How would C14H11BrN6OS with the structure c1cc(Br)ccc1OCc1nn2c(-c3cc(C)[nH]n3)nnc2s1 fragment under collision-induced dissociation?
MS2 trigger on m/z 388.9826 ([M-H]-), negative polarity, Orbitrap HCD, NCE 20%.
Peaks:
57.9751 (19)
106.0407 (6)
146.0470 (7)
170.9448 (10)
174.9560 (4)
179.0269 (11)
180.0347 (17)
190.0193 (4)
191.0270 (4)
205.0301 (13)
217.0301 (16)
218.0381 (100)
388.9846 (7) [C14H10BrN6OS-]
